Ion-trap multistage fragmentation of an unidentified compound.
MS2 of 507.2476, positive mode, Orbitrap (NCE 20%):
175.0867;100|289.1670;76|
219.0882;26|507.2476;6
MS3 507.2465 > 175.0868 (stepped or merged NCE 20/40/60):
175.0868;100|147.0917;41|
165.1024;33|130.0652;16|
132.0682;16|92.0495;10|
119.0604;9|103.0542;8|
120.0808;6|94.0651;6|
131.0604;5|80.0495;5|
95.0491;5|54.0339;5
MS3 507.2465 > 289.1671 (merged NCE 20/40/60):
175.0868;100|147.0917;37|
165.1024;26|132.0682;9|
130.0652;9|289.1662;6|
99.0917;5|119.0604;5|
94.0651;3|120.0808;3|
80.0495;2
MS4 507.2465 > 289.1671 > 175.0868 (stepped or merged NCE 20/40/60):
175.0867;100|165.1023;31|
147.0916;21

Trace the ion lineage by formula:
C25H31N8O4+ -(C15H20N6O3)-> C10H11N2O+
C25H31N8O4+ -(C10H10N4O2)-> C15H21N4O2+ -(C5H10N2O)-> C10H11N2O+
1. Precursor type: [M+H]+
2. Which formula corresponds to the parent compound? C25H30N8O4
3. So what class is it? Diazanaphthalenes / Naphthyridines
4. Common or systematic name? Roblitinib
5. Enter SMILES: COCCNc1cc(NC(=O)N2CCCc3cc(CN4CCN(C)CC4=O)c(C=O)nc32)ncc1C#N
